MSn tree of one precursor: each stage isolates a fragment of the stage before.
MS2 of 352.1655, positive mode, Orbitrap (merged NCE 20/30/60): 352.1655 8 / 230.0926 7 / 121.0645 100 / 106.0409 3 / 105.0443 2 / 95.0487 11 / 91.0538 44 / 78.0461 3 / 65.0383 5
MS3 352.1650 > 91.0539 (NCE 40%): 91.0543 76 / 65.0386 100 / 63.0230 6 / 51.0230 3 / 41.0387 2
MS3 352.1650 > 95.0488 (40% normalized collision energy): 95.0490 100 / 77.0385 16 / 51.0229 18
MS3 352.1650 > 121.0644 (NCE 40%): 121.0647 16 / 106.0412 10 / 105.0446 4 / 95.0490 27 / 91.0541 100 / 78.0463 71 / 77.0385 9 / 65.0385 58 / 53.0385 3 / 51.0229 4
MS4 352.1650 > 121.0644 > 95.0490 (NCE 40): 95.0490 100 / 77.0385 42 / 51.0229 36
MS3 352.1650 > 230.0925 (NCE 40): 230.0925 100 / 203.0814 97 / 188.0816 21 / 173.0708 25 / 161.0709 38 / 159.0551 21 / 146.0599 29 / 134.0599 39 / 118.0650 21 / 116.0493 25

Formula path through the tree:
C20H22N3O3+ -(C13H15N3O3)-> C7H7+
C20H22N3O3+ -(C14H15N3O2)-> C6H7O+
C20H22N3O3+ -(C12H13N3O2)-> C8H9O+ -(C2H2)-> C6H7O+
C20H22N3O3+ -(C8H10O)-> C12H12N3O2+
Adduct	[M+H]+
Formula	C20H21N3O3
Smiles	COc1cccc(CN(C)C(=O)c2cc(C3CC3)nc3onc(C)c23)c1
